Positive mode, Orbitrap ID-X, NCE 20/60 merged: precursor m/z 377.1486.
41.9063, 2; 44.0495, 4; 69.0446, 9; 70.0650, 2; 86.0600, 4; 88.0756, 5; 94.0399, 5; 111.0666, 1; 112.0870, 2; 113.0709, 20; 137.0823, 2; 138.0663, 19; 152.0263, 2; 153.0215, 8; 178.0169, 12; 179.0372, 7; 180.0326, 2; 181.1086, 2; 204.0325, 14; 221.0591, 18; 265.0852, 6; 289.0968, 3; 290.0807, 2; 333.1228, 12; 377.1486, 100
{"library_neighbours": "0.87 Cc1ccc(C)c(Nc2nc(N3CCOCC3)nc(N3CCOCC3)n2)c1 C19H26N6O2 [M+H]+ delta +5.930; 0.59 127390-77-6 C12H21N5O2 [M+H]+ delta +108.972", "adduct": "[M+H]+", "formula": "C17H21ClN6O2", "fragments": "333.1228 C15H18ClN6O+, 88.0756 C4H10NO+, 86.0600 C4H8NO+, 44.0495 C2H6N+", "smiles": "Clc1ccccc1Nc1nc(N2CCOCC2)nc(N2CCOCC2)n1"}
